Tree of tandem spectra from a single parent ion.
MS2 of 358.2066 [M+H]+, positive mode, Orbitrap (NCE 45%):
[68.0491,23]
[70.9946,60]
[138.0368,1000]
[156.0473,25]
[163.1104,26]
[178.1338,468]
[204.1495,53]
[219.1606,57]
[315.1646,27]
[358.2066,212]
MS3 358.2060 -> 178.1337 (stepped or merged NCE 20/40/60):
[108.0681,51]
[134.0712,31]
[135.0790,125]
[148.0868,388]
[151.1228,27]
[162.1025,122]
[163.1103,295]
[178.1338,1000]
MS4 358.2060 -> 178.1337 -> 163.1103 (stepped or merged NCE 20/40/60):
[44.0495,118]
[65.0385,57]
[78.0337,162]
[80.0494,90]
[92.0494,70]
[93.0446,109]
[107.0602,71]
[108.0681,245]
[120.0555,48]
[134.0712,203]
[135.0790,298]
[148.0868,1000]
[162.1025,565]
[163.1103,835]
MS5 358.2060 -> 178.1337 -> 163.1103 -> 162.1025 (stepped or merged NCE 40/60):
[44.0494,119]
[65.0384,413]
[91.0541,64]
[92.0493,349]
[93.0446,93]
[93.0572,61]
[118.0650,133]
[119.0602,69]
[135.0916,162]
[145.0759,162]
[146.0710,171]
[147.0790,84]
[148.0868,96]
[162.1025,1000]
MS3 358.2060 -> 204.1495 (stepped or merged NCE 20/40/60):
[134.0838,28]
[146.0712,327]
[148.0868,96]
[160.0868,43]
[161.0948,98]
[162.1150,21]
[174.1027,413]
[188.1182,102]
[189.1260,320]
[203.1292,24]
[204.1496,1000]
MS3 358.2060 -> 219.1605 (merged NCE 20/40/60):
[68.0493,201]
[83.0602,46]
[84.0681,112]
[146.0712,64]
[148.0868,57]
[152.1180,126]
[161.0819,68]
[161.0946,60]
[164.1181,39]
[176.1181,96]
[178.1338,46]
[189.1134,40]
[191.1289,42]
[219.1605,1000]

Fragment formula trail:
C19H28N5S+ -(C9H12N2S)-> C10H16N3+ -(CH3)-> C9H13N3+ -(H)-> C9H12N3+
C19H28N5S+ -(C7H10N2S)-> C12H18N3+
C19H28N5S+ -(C7H9NS)-> C12H19N4+
Provide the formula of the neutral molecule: C19H27N5S
Inferred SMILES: CC(C)(C)c1cc(N2CCN(Cc3csc(C4CC4)n3)CC2)ncn1
Identify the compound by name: 4-tert-butyl-6-{4-[(2-cyclopropyl-1,3-thiazol-4-yl)methyl]piperazin-1-yl}pyrimidine
